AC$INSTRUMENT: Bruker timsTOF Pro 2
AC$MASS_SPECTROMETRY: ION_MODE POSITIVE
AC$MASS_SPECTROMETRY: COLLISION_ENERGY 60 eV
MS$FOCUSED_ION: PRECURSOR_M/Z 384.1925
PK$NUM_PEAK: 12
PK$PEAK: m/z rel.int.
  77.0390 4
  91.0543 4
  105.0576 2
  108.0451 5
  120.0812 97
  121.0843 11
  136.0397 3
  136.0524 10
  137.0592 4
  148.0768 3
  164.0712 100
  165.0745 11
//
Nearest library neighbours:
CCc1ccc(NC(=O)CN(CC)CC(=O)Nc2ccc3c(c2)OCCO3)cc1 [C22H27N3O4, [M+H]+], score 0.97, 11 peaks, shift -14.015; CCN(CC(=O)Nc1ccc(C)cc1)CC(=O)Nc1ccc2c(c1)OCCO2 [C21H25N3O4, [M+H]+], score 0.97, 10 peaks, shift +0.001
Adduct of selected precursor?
[M+H]+
Enter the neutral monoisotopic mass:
383.1845
Assigned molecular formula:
C21H25N3O4
Lost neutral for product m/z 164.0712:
C12H16N2O2
Best-matching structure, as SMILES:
CCN(CC(=O)Nc1ccc2c(c1)OCCO2)CC(=O)N(C)c1ccccc1
